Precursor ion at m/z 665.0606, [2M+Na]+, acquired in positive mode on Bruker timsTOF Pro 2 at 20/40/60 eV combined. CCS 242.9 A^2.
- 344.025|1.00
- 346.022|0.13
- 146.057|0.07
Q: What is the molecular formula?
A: C12H11N5O2S2
Q: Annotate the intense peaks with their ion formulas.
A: 344.025 C12H11N5NaO2S2+
Q: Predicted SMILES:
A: O=S(=O)(c1cnc2ccsc2c1)N1CCCn2ncnc21
